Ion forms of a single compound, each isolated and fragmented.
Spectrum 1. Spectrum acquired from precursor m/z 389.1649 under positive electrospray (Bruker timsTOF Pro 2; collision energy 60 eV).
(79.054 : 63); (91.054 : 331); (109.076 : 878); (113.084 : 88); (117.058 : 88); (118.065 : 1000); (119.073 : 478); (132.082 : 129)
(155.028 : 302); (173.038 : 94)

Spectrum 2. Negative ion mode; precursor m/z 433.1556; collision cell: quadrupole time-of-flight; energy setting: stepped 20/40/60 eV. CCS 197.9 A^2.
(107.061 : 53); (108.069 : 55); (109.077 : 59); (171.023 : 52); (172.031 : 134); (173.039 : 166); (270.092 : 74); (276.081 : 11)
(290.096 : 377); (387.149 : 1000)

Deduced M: 388.1576 from 389.1649 as [M+H]+, 388.1574 from 433.1556 as [M+HCOO]-.
1. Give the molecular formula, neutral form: C19H24N4O3S
2. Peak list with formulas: from the [M+H]+ precursor, 155.028 C6H7N2OS+, 119.073 C8H9N+, 118.065 C8H8N+, 109.076 C6H9N2+, 91.054 C7H7+
3. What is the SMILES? Cc1nn(CC(=O)NCC2CC2)c(C)c1S(=O)(=O)N1CCc2ccccc21
